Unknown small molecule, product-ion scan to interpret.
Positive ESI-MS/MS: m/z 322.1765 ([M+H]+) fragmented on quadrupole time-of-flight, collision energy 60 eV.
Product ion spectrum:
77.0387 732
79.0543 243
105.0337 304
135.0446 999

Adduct [M+H]+ -> M = 322.1765 - 1.0073 = 321.1692 Da
Accurate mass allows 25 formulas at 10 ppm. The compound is C16H23N3O4 (+1.1 ppm, 7 rings plus double bonds).
Here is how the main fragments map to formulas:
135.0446 C8H7O2+, loss of C8H17N3O2
105.0337 C7H5O+, loss of C9H19N3O3
79.0543 C6H7+, loss of C10H17N3O4
77.0387 C6H5+, loss of C10H19N3O4; phenyl
Substructures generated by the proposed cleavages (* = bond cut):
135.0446 *Cc1cccc2c1OCO2
Output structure CN1CCOC(CN(CC(N)=O)Cc2cccc3c2OCO3)C1, formula C16H23N3O4.
The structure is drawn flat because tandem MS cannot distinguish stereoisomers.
